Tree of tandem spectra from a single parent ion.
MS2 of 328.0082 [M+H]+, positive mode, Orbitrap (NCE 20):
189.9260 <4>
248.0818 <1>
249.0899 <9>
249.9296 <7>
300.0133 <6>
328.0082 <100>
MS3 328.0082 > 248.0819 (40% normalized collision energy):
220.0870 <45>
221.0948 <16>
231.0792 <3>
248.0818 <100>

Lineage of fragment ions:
C15H11BrN3O+ -(BrH)-> C15H10N3O+
Formula: C15H10BrN3O
Smiles: c1ccnc2c1NC(=O)Cc1c-2[nH]c2ccc(Br)cc12
Name: 1-Azakenpaullone
